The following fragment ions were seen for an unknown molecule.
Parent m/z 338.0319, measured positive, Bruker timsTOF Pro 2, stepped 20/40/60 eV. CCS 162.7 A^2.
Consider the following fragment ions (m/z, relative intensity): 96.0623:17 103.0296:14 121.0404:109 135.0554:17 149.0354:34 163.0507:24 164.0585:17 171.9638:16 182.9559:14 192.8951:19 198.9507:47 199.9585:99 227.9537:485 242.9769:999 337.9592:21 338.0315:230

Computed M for [M+H]+: 338.0319 - 1.0073 = 337.0246
Elemental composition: C11H14BrF2N3O2, +2.6 ppm, RDBE 5.
Going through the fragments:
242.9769 C8H8BrN2O2+, loss of C3H7F2N
199.9585 C6H5BrN2O+, loss of C5H10F2NO
198.9507 C6H4BrN2O+, loss of C5H11F2NO
Fragmentation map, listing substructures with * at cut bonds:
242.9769 *C(=O)Nc1cnc(OC)c(Br)c1C
Structure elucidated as COc1ncc(NC(=O)N(C)CC(F)F)c(C)c1Br; its formula is C11H14BrF2N3O2.
